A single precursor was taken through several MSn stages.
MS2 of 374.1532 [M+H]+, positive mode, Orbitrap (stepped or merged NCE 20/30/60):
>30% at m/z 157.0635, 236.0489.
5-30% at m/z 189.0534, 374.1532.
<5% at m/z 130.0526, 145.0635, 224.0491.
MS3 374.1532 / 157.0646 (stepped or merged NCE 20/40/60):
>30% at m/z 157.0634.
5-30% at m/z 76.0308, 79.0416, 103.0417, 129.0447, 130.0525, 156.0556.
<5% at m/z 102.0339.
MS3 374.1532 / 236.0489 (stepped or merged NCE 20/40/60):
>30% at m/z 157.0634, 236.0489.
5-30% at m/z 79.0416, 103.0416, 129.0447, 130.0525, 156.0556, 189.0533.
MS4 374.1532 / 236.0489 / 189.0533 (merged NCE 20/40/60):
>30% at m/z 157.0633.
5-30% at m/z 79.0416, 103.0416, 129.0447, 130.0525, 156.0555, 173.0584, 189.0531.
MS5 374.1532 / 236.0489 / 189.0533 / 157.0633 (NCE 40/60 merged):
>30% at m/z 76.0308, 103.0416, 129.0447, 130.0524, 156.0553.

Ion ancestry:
C19H24N3O3S+, minus C9H14O gives C10H10N3O2S+, minus CH3S gives C9H7N3O2+, minus O2 gives C9H7N3+
Formula: C19H23N3O3S
Smiles: CS(=O)(=O)c1ccc2ncnc(N3CC4(CCOCC4)C3C3CC3)c2c1
